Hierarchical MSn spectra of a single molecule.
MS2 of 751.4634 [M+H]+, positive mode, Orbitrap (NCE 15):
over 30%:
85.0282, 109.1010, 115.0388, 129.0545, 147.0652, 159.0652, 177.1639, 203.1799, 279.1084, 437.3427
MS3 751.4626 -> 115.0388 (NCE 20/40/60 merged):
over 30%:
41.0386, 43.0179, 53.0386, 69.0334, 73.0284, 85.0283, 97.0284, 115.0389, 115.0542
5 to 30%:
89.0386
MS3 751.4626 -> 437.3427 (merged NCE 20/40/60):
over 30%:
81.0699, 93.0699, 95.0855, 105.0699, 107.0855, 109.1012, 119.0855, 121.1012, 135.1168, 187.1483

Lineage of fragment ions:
C41H67O12+ -(C36H60O9)-> C5H7O3+
C41H67O12+ -(C11H22O10)-> C30H45O2+
FORMULA: C41H66O12
NP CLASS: Terpenoids / Triterpenoids / Lupane triterpenoids
SMILES: C=C(C)C1CCC2(C(=O)O)CCC3(C)C(CCC4C5(C)CCC(OC6OCC(O)C(O)C6OC6OC(C)C(O)C(O)C6O)C(C)(CO)C5CCC43C)C12
NAME: Pulchinenoside A
